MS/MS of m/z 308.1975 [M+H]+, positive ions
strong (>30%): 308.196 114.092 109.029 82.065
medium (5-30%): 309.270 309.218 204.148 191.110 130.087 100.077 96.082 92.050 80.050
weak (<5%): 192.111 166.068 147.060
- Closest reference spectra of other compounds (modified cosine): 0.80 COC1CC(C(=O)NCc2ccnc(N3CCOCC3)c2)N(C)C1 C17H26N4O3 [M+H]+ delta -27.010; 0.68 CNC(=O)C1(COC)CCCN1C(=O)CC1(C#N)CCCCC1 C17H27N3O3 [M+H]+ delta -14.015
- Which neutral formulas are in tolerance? C16H25N3O3 (+2.1 ppm), C14H27F2N3S (+2.8 ppm), C16H25F4N (-6.8 ppm); 14 CHNOPSFCl formulas within 10 ppm
- Best-fit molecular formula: C16H25N3O3
- Diagnostic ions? 100.077 = methylene-morpholinium
- Functional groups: amide, tertiary amine, piperazine, morpholine, furan
- Suggested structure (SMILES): Cc1occc1C(=O)N1CCOC(CN2CCN(C)CC2)C1
- MS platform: Bruker timsTOF Pro 2
- Which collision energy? stepped 20/40/60 eV
- Collision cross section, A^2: 259.9
